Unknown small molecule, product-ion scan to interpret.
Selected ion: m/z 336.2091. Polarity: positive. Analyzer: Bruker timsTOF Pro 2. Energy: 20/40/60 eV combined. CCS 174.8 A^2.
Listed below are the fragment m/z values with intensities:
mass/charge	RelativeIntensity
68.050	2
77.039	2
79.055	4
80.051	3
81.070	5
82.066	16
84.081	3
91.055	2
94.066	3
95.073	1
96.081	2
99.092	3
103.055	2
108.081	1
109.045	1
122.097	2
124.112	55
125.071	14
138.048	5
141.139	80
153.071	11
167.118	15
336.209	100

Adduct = [M+H]+
Neutral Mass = 335.2009
Precursor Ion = C18H27FN3O2+
Formula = C18H26FN3O2
Rdbe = 7
Groups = methoxy, tertiary amine, urea, benzene ring, pyrrolidine, aryl fluoride
Smiles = COc1ccc(CCNC(=O)NC2CC(C)N(C3CC3)C2)cc1F
Name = 3-(1-cyclopropyl-5-methylpyrrolidin-3-yl)-1-[2-(3-fluoro-4-methoxyphenyl)ethyl]urea
